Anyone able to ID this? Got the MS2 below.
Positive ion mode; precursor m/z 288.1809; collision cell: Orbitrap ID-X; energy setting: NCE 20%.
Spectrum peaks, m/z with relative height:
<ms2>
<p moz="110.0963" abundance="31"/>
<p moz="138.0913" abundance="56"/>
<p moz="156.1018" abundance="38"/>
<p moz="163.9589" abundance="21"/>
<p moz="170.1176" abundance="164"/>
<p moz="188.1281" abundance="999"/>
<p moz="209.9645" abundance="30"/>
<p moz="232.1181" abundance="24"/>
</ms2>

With [M+H]+ as the ion type, we get M = 288.1809 - 1.0073 = 287.1736.
How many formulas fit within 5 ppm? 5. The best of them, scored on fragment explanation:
C10H21F4N5 +1.1 ppm, 2%
C14H25NO5 +1.2 ppm, 96%
C15H21N5O -3.4 ppm, 6%
The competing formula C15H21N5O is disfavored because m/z 188.1281, explained by C14H25NO5 as C9H18NO3+, is not a subformula ion of it.
Chosen: C14H25NO5. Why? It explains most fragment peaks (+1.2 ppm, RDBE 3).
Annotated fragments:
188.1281 C9H18NO3+, loss of C5H8O2 (Boc group as isobutene + CO2)
170.1176 C9H16NO2+, loss of C5H10O3
156.1018 C8H14NO2+, loss of C6H12O3
138.0913 C8H12NO+, loss of C6H14O4
110.0963 C7H12N+, loss of C7H14O5
Taken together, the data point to N-Boc-dolaproine-methyl (C14H25NO5; COC(=O)C(C)C(O)C1CCCN1C(=O)OC(C)(C)C).
